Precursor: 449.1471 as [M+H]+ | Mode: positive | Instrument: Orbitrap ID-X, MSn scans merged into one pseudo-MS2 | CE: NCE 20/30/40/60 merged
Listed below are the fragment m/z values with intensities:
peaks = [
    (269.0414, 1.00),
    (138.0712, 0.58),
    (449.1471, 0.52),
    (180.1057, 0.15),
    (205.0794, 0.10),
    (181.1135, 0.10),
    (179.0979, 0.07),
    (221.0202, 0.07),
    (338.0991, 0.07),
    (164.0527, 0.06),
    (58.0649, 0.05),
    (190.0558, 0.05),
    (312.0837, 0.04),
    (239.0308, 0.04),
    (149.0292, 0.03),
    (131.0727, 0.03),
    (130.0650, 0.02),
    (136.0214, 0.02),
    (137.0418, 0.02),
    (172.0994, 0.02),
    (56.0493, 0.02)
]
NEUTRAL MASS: 448.1403
PRECURSOR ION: C21H26FN4O2S2+
FORMULA: C21H25FN4O2S2
RDBE: 11
GROUPS: aniline nitrogen, sulfonamide, benzene ring, piperazine, thiophene, pyrazole, aryl fluoride
SMILES: Cc1[nH]nc(-c2c(C)sc(C)c2S(=O)(=O)N2CCN(c3ccccc3F)CC2)c1C
NAME: 1-{[4-(3,4-DIMETHYL-1H-PYRAZOL-5-YL)-2,5-DIMETHYLTHIOPHEN-3-YL]SULFONYL}-4-(2-FLUOROPHENYL)PIPERAZINE
